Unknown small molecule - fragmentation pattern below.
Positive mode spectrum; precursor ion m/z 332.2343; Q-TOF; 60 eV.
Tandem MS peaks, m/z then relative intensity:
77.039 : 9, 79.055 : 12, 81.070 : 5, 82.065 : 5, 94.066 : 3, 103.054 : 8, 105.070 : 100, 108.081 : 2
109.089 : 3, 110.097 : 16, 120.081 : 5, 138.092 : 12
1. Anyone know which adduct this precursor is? [M+H]+
2. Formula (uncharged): C19H29N3O2
3. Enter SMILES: Cc1ccc(CNC(=O)C2CCN(C(C)C(=O)N(C)C)CC2)cc1
